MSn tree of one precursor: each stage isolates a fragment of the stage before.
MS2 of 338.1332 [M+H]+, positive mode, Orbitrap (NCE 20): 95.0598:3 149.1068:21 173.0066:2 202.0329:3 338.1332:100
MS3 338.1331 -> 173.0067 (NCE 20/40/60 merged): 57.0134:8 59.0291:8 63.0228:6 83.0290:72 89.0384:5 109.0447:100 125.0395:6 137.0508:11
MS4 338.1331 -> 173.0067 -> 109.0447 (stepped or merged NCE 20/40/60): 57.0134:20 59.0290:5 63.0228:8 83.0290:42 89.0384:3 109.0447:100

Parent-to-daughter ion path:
C16H21FN3O2S+ -(C9H15N3)-> C7H6FO2S+ -(O2S)-> C7H6F+
Molecular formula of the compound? C16H20FN3O2S. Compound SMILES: Cc1cc(F)ccc1S(=O)(=O)N1CCCC(c2cnn(C)c2)C1.
